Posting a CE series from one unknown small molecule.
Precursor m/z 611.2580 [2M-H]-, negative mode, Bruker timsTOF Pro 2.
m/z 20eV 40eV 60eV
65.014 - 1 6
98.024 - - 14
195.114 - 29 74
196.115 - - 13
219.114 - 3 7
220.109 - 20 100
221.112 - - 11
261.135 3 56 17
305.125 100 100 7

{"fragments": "305.125 C14H17N4O4-, 261.135 C13H17N4O2-, 195.114 C10H15N2O2-, 98.024 C4H4NO2-", "formula": "C14H18N4O4", "smiles": "O=C(O)c1cc(NC(=O)C2CC(=O)N(C3CCCC3)C2)[nH]n1"}
